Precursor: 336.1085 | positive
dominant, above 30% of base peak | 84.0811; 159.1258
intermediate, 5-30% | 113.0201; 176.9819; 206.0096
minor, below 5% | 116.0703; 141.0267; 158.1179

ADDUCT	[M+H]+
NEUTRAL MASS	335.1003
FORMULA	C14H19F2NO4S
PRECURSOR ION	C14H20F2NO4S+
GROUPS	methoxy; sulfonamide; benzene ring; morpholine; aryl fluoride
NAME	4-(2,3-difluorobenzenesulfonyl)-6-(methoxymethyl)-2,2-dimethylmorpholine
SMILES	COCC1CN(S(=O)(=O)c2cccc(F)c2F)CC(C)(C)O1
INSTRUMENT	Bruker timsTOF Pro 2
COLLISION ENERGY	20/40/60 eV combined
CCS	162.9
